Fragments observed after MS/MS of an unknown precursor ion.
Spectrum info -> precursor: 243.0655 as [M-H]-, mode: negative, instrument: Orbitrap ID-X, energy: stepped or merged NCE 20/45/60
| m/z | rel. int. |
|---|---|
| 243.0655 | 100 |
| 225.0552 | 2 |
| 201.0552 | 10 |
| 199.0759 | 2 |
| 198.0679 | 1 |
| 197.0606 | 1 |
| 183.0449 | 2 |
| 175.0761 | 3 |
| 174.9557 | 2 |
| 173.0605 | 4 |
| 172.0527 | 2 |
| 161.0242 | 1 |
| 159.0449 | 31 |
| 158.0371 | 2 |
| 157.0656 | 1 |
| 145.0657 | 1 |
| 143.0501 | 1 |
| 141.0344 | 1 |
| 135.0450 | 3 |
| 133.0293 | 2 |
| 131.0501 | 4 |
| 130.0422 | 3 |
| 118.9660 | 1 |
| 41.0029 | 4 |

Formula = C14H12O4
Name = piceatannol
Smiles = Oc1cc(O)cc(C=Cc2ccc(O)c(O)c2)c1
Reported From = Rheum rhaponticum, Rheum rhabarbarum, Vitis vinifera, among others
